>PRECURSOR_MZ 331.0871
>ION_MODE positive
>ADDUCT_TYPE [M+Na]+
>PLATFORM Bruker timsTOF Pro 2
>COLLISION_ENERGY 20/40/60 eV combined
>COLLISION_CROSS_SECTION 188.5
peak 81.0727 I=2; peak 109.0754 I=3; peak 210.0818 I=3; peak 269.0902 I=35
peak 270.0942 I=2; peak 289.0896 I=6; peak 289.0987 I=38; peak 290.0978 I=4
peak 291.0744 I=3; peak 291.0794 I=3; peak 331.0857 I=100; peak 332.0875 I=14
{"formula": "C15H14F2N2O3", "smiles": "O=c1ccc(-c2ccc3c(c2)OCCCO3)nn1CC(F)F"}
